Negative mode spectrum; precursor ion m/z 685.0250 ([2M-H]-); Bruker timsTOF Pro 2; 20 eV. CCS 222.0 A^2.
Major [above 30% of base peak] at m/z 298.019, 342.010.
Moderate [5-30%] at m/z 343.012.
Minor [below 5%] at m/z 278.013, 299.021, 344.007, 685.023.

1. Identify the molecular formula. C11H12F3NO4S2
